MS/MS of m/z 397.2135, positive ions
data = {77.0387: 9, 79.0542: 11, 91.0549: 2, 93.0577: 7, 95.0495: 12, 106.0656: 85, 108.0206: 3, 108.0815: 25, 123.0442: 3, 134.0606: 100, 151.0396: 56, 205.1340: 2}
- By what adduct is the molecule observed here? [M+H]+
- Neutral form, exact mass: 396.2049
- What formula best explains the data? C23H28N2O4
- Label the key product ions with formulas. 151.0396 C8H7O3+, 134.0606 C8H8NO+, 108.0815 C7H10N+, 106.0656 C7H8N+, 95.0495 C6H7O+
- What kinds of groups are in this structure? amide; methoxy; benzene ring
- Which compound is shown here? N-{5-[(cyclopropylmethyl)carbamoyl]-2-methylphenyl}-4-methoxy-2-(propan-2-yloxy)benzamide
- Structure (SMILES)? COc1ccc(C(=O)Nc2cc(C(=O)NCC3CC3)ccc2C)c(OC(C)C)c1
- MS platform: Bruker timsTOF Pro 2
- CE: 60 eV
- Collision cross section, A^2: 209.5
